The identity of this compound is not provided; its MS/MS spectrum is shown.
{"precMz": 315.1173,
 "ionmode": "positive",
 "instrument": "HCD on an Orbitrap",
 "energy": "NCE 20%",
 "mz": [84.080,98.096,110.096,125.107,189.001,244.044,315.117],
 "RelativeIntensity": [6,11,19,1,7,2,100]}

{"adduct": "[M+H]+", "formula": "C14H19FN2O3S", "smiles": "COc1ccc(S(=O)(=O)N2CC(N3CCCC3)C2)cc1F"}
